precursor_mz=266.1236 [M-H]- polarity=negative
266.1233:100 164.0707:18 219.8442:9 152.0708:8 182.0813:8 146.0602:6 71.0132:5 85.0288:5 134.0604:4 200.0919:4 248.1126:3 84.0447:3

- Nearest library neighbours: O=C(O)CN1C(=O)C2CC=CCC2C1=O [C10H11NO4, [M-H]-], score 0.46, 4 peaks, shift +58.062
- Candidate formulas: C9H16F3N5O (+0.7 ppm), C11H22FNO3S (+1.6 ppm), C11H20ClF2N3 (-1.9 ppm), C10H21NO7 (-3.5 ppm), C12H15F2N5 (+5.0 ppm); 6 CHNOPSFCl formulas within 5 ppm
- Neutral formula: C10H21NO7
- Name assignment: voglibose
- SMILES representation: OCC(CO)NC1CC(O)(CO)C(O)C(O)C1O
- Instrument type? Orbitrap ID-X
- Which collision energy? merged NCE 20/30/60
